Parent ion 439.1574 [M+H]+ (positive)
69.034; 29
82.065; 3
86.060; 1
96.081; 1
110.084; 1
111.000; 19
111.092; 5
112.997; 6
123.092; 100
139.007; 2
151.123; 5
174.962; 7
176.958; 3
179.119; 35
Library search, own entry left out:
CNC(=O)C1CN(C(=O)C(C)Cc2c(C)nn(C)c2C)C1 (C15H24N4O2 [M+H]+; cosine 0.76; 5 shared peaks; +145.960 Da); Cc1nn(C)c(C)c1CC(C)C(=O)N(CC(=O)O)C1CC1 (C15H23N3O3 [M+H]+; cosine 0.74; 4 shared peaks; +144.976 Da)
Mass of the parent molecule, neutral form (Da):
438.1492
So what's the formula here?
C20H27ClN4O3S
Main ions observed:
179.119 C10H15N2O+, 174.962 C6H4ClO2S+, 151.123 C9H15N2+, 123.092 C7H11N2+, 111.092 C6H11N2+, 111.000 C6H4Cl+, 69.034 C4H5O+
Putative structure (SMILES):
Cc1nn(CC(C)C(=O)N2CCN(S(=O)(=O)c3ccc(Cl)cc3)CC2)c(C)c1C
Name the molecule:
1-[4-(4-chlorobenzenesulfonyl)piperazin-1-yl]-2-methyl-3-(3,4,5-trimethyl-1H-pyrazol-1-yl)propan-1-one
MS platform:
Bruker timsTOF Pro 2
CE:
60 eV
CCS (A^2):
196.9
